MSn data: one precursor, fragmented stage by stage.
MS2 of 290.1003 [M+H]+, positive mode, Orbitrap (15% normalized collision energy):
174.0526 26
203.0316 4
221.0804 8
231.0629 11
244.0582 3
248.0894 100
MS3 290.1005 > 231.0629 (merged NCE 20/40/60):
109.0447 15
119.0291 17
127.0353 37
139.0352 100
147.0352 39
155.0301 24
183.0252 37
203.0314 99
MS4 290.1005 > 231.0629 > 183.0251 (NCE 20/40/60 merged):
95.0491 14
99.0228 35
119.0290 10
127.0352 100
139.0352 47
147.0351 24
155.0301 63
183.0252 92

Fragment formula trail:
C13H15F3NO3+ -(C2H5NO)-> C11H10F3O2+ -(C2H5F)-> C9H5F2O2+
Which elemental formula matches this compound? C13H14F3NO3. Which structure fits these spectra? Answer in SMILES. CCOC(=O)C(NC(C)=O)(c1ccccc1)C(F)(F)F.
